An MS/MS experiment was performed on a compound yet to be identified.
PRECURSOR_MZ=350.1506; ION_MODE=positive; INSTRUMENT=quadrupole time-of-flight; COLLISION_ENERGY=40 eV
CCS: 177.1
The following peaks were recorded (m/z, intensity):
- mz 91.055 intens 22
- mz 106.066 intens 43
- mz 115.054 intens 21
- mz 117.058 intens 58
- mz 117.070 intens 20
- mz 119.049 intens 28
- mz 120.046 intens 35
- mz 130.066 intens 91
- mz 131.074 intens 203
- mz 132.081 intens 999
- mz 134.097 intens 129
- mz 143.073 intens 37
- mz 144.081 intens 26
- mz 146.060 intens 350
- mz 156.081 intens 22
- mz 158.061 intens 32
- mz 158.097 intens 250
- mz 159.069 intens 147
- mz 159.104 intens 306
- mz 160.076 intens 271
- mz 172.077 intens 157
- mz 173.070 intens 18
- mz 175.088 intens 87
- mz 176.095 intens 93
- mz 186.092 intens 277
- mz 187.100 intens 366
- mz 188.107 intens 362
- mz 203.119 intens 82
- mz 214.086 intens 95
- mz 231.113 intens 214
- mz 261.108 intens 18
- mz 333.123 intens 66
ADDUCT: [M+H]+
FORMULA: C20H19N3O3
SMILES: C1Cc2c(C(N)=O)cccc2N(C(=O)C(C)Oc2ccccc2C#N)C1
